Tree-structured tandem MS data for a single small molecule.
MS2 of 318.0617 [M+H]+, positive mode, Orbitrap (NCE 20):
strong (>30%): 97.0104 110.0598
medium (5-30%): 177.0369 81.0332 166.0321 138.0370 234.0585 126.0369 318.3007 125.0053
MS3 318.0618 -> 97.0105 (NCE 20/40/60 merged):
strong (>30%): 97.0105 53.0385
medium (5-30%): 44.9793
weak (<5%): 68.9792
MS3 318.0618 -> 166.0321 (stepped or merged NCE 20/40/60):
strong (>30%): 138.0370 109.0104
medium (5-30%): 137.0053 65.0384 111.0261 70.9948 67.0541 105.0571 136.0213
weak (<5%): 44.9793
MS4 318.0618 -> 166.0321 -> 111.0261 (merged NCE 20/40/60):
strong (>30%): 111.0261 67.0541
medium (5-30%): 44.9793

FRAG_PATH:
C16H16NO2S2+ -(C11H11NO2S)-> C5H5S+
C16H16NO2S2+ -(C8H8OS)-> C8H8NOS+ -(C2HNO)-> C6H7S+
1. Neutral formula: C16H15NO2S2
2. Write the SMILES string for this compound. O=C(Cc1cccs1)N(Cc1ccoc1)Cc1cccs1
